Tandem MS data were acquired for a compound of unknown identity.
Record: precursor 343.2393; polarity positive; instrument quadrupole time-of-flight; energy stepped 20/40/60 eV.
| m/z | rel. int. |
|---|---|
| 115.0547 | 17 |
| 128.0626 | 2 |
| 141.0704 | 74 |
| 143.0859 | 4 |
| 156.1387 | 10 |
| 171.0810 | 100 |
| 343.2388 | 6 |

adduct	[M+H]+
precursor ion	C21H31N2O2+
fragments	171.0810 C12H11O+, 156.1387 C9H18NO+, 143.0859 C11H11+, 141.0704 C11H9+, 115.0547 C9H7+
formula	C21H30N2O2
rdbe	8
groups	alcohol; methoxy; secondary amine; tertiary amine; benzene ring; piperidine
name	1-[4-({[(2-methoxynaphthalen-1-yl)methyl]amino}methyl)piperidin-1-yl]propan-2-ol
smiles	C1CN(CC(C)O)CCC1CNCc1c(OC)ccc2ccccc12
